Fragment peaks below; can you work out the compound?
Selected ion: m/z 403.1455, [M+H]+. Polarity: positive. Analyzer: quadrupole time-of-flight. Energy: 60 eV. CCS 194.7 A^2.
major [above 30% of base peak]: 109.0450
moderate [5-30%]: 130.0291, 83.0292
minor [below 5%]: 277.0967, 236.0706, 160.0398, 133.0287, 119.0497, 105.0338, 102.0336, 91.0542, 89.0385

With [M+H]+ as the ion type, we get M = 403.1455 - 1.0073 = 402.1382.
The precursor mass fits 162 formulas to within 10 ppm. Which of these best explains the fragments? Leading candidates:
C24H19FN2O3 +0.6 ppm, 100%
C17H19FN8OS -1.1 ppm, 100%
C14H17F3N8O3 +1.6 ppm, 100%
C21H20F2N2O4 -2.2 ppm, 100%
Tied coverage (C24H19FN2O3 / C14H17F3N8O3). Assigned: C24H19FN2O3 | +0.6 ppm | RDBE 16
Reading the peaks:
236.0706 C15H10NO2+, loss of C9H10FNO
160.0398 C9H6NO2+, loss of C15H14FNO
133.0287 C8H5O2+, loss of C16H15FN2O
130.0291 C8H4NO+, loss of C16H16FNO2
109.0450 C7H6F+, loss of C17H14N2O3; fluorobenzyl
For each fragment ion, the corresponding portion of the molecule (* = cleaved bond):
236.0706 *c1cccc(CN2C(=O)c3ccccc3C2=O)c1
160.0398 *CN1C(=O)c2ccccc2C1=O
133.0287 *C(=O)c1ccccc1C(*)=O
130.0291 *c1cccc(C(=O)N(*)C)c1
The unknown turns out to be 3-[(1,3-dioxo-2,3-dihydro-1H-isoindol-2-yl)methyl]-N-[(2-fluorophenyl)methyl]-N-methylbenzamide; its formula is C24H19FN2O3 and its SMILES is c1ccc(C(=O)N(C)Cc2ccccc2F)cc1CN1C(=O)c2ccccc2C1=O.
